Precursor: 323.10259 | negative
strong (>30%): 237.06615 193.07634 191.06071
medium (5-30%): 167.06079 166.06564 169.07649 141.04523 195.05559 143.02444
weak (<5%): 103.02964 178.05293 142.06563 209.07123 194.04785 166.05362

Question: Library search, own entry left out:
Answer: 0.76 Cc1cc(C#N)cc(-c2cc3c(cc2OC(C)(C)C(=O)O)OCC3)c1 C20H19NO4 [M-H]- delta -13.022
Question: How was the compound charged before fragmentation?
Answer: [M-H]-
Question: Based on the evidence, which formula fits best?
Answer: C18H16N2O4
Question: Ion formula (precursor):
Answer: C18H15N2O4-
Question: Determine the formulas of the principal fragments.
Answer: 237.06615 C14H9N2O2-, 195.05559 C12H7N2O-, 193.07634 C13H9N2-, 191.06071 C13H7N2-, 178.05293 C12H6N2-, 167.06079 C11H7N2-, 166.06564 C12H8N-, 103.02964 C6H3N2-
Question: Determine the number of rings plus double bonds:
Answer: 12
Question: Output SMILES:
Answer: CC(C)(Oc1cc2c(cc1-c1cncc(C#N)c1)CCO2)C(=O)O
Question: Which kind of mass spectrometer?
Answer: Orbitrap ID-X
Question: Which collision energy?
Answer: 60% (normalized)
